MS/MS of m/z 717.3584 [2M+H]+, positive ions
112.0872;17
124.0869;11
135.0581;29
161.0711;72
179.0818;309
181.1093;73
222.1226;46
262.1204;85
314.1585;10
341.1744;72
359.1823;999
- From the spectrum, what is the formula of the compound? C17H22N6O3
- Write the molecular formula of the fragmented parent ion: C34H45N12O6+
- Label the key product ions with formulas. 359.1823 C17H23N6O3+; 222.1226 C11H16N3O2+; 181.1093 C8H13N4O+; 179.0818 C9H11N2O2+; 161.0711 C9H9N2O+
- Functional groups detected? amide, lactam, piperazine, pyrazole
- Structure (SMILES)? CC1Cc2c(C(=O)N3CCN(c4cnn(C)c4)C(=O)C3)n[nH]c2C(C)O1
- Instrument: Bruker timsTOF Pro 2
- Collision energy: 20/40/60 eV combined
- Collision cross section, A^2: 261.9
